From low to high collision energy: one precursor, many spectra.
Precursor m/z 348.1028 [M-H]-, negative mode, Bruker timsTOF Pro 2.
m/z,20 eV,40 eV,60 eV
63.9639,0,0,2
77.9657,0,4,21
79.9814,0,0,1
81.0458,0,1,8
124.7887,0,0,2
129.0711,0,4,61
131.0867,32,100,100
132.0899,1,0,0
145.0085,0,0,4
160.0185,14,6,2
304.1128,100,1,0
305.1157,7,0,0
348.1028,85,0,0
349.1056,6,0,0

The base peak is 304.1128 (C15H18N3O2S-) when the collision energy is low and 131.0867 (C10H11-) when it is high.
FRAGMENTS: 304.1128 C15H18N3O2S-; 160.0185 C4H6N3O2S-; 131.0867 C10H11-; 129.0711 C10H9-; 77.9657 NO2S-
FORMULA: C16H19N3O4S
SMILES: Cc1cccc(C2CN(S(=O)(=O)c3cnn(C)c3)CC2C(=O)O)c1
